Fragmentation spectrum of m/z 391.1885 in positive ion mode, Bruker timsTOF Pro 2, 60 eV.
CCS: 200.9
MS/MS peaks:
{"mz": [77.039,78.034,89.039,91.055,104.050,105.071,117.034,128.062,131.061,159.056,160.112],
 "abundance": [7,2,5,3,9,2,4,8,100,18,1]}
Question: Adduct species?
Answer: [M+H]+
Question: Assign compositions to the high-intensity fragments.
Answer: 131.061 C8H7N2+, 128.062 C10H8+, 117.034 C8H5O+, 104.050 C7H6N+, 91.055 C7H7+, 89.039 C7H5+, 77.039 C6H5+
Question: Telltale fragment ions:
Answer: 91.055 = benzyl/tropylium; 77.039 = phenyl
Question: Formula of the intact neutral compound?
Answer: C21H22N6O2
Question: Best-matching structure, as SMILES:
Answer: NC(=O)C1(c2ccccc2)CCN(C(=O)Cc2ccc(-n3cnnn3)cc2)CC1
